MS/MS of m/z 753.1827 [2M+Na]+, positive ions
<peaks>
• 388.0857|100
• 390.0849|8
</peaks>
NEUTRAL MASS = 365.0965
FORMULA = C17H20ClN3O2S
INSTRUMENT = Bruker timsTOF Pro 2
COLLISION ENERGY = 20 eV
CCS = 260.4
